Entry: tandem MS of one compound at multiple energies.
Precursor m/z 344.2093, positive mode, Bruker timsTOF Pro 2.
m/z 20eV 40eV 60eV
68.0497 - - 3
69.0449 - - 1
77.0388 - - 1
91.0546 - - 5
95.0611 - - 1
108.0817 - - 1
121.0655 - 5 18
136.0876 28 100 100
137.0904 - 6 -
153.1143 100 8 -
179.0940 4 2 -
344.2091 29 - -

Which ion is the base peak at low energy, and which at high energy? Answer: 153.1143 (C7H13N4+) and 136.0876 (C7H10N3+), respectively.
Name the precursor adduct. [M+H]+
Product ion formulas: 153.1143 C7H13N4+; 136.0876 C7H10N3+; 121.0655 C8H9O+
Which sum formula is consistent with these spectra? C18H25N5O2
Canonical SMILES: COc1cccc(CC(C)NC(=O)NC2CCCn3nc(C)nc32)c1
Record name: 1-[1-(3-methoxyphenyl)propan-2-yl]-3-{2-methyl-5H,6H,7H,8H-[1,2,4]triazolo[1,5-a]pyridin-8-yl}urea
